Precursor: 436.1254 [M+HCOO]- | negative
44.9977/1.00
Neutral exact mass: 391.1276. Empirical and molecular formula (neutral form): C20H25NO3S2. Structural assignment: CS(=O)(=O)c1ccc(CCC(=O)NCC2(c3cccs3)CCCC2)cc1. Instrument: Orbitrap ID-X. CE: 60% (normalized).
